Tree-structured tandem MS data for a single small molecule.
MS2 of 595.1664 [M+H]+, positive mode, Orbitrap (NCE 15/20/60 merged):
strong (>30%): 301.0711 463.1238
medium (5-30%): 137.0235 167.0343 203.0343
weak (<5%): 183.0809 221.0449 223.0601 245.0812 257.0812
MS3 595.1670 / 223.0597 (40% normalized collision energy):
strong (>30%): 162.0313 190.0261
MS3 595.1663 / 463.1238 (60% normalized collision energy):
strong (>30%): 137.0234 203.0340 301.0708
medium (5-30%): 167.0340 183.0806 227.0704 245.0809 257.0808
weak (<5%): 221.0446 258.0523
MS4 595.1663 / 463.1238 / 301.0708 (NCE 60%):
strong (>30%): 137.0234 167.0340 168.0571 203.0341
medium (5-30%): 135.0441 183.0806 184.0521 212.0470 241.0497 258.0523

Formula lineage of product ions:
C27H31O15+, minus C16H20O10 gives C11H11O5+
C27H31O15+, minus C5H8O4 gives C22H23O11+, minus C6H10O5 gives C16H13O6+
Q: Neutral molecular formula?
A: C27H30O15
Q: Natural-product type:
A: Shikimates and Phenylpropanoids > Coumarins > Simple coumarins
Q: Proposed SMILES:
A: c1(O)cc(-c2cc(=O)oc3cc(OC)cc(OC4OC(COC5OCC(O)(CO)C5O)C(O)C(O)C4O)c23)ccc1O
